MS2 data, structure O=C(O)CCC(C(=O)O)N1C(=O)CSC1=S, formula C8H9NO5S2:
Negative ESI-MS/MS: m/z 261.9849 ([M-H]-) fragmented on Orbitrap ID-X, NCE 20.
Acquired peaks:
(57.975, 222) "CNS-"; (82.029, 45) "C4H4NO-"; (88.952, 39) "C2HS2-"; (90.985, 208); (110.024, 21) "C5H4NO2-"; (126.001, 97) "C5H4NOS-"; (128.034, 103) "C5H6NO3-"; (131.957, 999) "C3H2NOS2-"; (169.990, 181) "C6H4NO3S-"; (261.983, 34) "C8H8NO5S2-"
